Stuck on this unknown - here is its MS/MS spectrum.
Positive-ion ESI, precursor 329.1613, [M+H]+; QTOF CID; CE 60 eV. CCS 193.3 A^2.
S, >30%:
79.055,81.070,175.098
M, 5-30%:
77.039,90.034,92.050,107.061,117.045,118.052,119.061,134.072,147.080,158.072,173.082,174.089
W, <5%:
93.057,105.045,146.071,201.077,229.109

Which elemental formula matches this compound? C17H20N4O3. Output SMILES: c1(-c2n[nH]c(C)n2)cccc(NC(=O)C2CCC(C(=O)O)CC2)c1.
